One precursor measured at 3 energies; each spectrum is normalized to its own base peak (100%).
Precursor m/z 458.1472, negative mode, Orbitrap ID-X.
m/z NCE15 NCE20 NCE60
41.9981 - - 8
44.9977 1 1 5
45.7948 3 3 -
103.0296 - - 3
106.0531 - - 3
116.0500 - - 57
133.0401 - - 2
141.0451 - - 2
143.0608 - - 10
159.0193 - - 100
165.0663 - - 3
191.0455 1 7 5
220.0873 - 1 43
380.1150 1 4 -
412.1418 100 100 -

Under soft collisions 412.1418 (C23H18N5O3-) leads; under hard collisions 159.0193 (C8H3N2O2-) leads.
Adduct: [M+HCOO]-
Formula: C23H19N5O3
Smiles: COC(=O)Nc1ccc(NC(=O)c2cn(-c3ccccc3)nc2-c2cccnc2)cc1
